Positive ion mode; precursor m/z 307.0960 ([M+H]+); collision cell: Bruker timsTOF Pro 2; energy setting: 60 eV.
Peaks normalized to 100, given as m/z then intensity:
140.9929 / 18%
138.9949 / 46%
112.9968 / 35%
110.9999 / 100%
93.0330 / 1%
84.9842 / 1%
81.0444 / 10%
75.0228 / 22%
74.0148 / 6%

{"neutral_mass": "306.0884", "formula": "C14H15ClN4O2", "rdbe": "9", "smiles": "O=C(Cn1cccn1)NCCNC(=O)c1ccccc1Cl"}
